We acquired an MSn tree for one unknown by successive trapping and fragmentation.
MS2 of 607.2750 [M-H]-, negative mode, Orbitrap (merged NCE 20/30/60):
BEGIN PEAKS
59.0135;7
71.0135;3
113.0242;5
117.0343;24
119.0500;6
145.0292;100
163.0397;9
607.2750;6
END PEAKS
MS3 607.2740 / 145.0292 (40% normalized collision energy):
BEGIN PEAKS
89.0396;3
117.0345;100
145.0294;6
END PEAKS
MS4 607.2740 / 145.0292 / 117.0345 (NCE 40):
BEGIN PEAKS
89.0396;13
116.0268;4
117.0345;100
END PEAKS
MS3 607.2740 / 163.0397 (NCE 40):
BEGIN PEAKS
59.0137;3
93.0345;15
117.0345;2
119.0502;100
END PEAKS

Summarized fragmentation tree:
C31H43O12-, minus C22H38O10 gives C9H5O2-, minus CO gives C8H5O-
C31H43O12-, minus C22H36O9 gives C9H7O3-
{"formula": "C31H44O12", "smiles": "CC(C)=CCCC(C)=CCOC1OC(CO)C(OC(=O)C=Cc2ccc(O)cc2)C(OC2OC(C)C(O)C(O)C2O)C1O", "name": "ligurobustoside C", "reported_from": "Ligustrum robustum, Ligustrum pricei"}
